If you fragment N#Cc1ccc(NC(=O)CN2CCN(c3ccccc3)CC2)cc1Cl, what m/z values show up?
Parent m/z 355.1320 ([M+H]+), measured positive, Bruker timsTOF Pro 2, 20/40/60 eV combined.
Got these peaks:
(70.065 0.27)(C4H8N+) (77.039 0.12)(C6H5+) (91.055 0.02)(C7H7+) (103.054 0.02)(C8H7+) (104.050 0.29)(C7H6N+) (117.058 0.02)(C8H7N+) (118.066 0.05)(C8H8N+) (120.081 0.19)(C8H10N+)
(132.081 0.53)(C9H10N+) (145.077 0.03)(C9H9N2+) (159.092 0.02)(C10H11N2+) (160.100 0.25)(C10H12N2+) (175.124 0.76)(C11H15N2+) (355.132 1.00)(C19H20ClN4O+)
Collision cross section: 190.4
